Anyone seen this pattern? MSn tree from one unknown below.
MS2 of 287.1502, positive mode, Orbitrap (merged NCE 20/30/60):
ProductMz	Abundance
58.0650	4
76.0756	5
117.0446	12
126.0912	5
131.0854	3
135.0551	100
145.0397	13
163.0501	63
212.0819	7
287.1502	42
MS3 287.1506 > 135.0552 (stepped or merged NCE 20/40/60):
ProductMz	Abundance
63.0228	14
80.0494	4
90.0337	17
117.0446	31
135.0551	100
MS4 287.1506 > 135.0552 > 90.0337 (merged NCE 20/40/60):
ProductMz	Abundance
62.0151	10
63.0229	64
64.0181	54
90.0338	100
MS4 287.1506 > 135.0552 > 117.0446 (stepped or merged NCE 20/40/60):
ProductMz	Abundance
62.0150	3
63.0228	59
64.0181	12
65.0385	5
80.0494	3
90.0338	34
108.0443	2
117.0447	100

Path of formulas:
C15H19N4O2+ -(C8H12N2O)-> C7H7N2O+ -(CH3NO)-> C6H4N+
C15H19N4O2+ -(C8H12N2O)-> C7H7N2O+ -(H2O)-> C7H5N2+
PRECURSOR_TYPE: [M+H]+. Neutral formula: C15H18N4O2. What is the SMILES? CN1CCOC2CN(C(=O)c3ccc4cc[nH]c4n3)CC21.
